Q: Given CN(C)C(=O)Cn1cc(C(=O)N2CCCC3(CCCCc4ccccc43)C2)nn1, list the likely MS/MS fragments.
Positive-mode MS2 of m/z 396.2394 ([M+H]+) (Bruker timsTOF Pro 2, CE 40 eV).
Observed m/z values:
intense [> 30 %] | 86.0611 [C4H8NO+]	117.0707 [C9H9+]	129.0704 [C10H9+]	131.0864 [C10H11+]	153.0665	157.1021 [C12H13+]	214.1601 [C15H20N+]	216.1758 [C15H22N+]
moderate [5–30 %] | 143.0864 [C11H11+]	155.0837	266.1546	267.1863
CCS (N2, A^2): 195.8
